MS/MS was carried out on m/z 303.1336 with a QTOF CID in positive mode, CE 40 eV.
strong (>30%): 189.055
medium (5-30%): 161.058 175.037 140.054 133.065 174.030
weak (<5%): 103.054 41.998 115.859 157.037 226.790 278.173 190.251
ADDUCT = [M+H]+
FORMULA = C16H18N2O4
SMILES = COc1ccc2oc(C)c(C(=O)N3CCNC(=O)CC3)c2c1
NAME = 1-(5-methoxy-2-methyl-1-benzofuran-3-carbonyl)-1,4-diazepan-5-one
